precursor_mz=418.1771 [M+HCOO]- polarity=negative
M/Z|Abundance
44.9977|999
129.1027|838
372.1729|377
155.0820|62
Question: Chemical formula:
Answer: C20H24FN3O3
Question: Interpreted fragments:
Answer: 372.1729 C20H23FN3O3-; 155.0820 C7H11N2O2-; 129.1027 C6H13N2O-
Question: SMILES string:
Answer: CCCNC(=O)C(C)NC(=O)NCc1cccc(Oc2ccccc2F)c1
Question: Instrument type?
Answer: Orbitrap ID-X
Question: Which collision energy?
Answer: NCE 20
